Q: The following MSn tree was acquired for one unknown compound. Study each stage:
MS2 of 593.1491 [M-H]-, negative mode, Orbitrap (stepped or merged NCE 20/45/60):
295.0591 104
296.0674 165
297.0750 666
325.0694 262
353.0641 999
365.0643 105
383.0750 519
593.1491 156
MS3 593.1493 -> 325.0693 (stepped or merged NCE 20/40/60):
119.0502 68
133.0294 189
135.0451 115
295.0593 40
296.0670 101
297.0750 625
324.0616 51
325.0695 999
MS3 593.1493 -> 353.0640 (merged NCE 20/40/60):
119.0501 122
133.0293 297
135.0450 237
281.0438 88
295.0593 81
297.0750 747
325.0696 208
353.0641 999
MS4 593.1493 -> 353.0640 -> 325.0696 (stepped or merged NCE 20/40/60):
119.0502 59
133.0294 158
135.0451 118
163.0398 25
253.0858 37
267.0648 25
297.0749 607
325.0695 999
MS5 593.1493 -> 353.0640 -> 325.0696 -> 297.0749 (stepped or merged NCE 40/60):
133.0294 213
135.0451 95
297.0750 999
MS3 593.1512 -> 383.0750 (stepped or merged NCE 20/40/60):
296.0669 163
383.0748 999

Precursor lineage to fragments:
C27H29O15- -(C9H16O9)-> C18H13O6-
C27H29O15- -(C8H16O8)-> C19H13O7- -(CO)-> C18H13O6- -(CO)-> C17H13O5-
C27H29O15- -(C7H14O7)-> C20H15O8-
FORMULA: C27H30O15
CLASS: Isoflavonoids / Isoflavonoid C-glycosides
NAME: Paniculatin
SMILES: O=c1c(-c2ccc(O)cc2)coc2c(C3OC(CO)C(O)C(O)C3O)c(O)c(C3OC(CO)C(O)C(O)C3O)c(O)c12
MAIN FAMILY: Rutaceae
